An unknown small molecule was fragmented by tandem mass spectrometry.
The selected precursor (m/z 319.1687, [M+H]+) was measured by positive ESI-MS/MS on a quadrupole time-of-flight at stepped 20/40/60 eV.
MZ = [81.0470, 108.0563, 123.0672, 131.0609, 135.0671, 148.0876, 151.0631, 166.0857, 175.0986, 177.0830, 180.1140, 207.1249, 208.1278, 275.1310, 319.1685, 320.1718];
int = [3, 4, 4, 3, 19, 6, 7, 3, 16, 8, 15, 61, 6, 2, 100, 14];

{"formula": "C15H19FN6O", "name": "6-[(2R,4R)-2-{[(3-fluoropyridin-2-yl)amino]methyl}-4-methoxypyrrolidin-1-yl]pyrimidin-4-amine", "smiles": "COC1CC(CNc2ncccc2F)N(c2cc(N)ncn2)C1"}
